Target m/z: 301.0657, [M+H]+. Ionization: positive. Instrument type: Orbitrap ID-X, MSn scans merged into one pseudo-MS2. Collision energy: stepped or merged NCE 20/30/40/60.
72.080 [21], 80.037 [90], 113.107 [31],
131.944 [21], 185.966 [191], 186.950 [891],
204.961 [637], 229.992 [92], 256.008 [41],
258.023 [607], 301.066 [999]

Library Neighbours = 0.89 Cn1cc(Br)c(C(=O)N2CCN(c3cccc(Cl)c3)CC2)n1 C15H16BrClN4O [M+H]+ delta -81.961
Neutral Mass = 300.0586
Formula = C11H17BrN4O
Precursor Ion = C11H18BrN4O+
Fragments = 258.023 C9H13BrN3O+; 229.992 C7H9BrN3O+; 186.950 C5H4BrN2O+; 185.966 C5H5BrN3+; 80.037 C4H4N2+
Rdbe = 5
Groups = amide, tertiary amine, piperazine, pyrazole, aryl bromide
Smiles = C1CN(CC)CCN1C(=O)c1nn(C)cc1Br
